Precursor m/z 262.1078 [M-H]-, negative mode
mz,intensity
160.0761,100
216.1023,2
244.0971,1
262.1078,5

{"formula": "C14H17NO4", "precursor_ion": "C14H16NO4-", "fragments": "160.0761 C10H10NO-", "rdbe": "7", "smiles": "CC(O)(CN1C(=O)C(C)(C)c2ccccc21)C(=O)O", "instrument": "Orbitrap ID-X", "collision_energy": "NCE 30%"}
